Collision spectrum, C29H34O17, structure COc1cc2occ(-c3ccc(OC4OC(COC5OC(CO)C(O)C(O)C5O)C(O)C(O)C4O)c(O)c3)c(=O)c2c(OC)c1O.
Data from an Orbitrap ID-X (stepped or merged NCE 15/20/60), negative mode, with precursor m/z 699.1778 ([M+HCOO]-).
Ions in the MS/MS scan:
MAJOR [30-100%]: 329.065 314.042 299.018
MODERATE [5-30%]: 271.023 255.029
MINOR [0-5%]: 243.029 227.034 296.031 199.039 161.996
